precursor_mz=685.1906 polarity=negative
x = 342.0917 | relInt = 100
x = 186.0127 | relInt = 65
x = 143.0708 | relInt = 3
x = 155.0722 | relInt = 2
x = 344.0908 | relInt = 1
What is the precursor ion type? [2M-H]-
Which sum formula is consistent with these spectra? C16H19ClFNO4
Structural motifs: carboxylic acid; amide; benzene ring; aryl fluoride; aryl chloride
Enter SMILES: Cc1cc(C(=O)NCC(C(=O)O)C2CCOCC2)c(Cl)cc1F
Instrument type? Bruker timsTOF Pro 2
Which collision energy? 60 eV
Collision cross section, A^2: 245.4
